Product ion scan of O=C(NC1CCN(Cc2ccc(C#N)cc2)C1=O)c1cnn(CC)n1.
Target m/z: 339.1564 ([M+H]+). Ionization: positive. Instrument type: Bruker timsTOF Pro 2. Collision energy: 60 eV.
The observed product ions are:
m/z: 69.0091 89.0393 96.0197 116.0499 123.0667 124.0510
I: 4 25 40 100 3 16
Ion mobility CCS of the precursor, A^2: 189.1
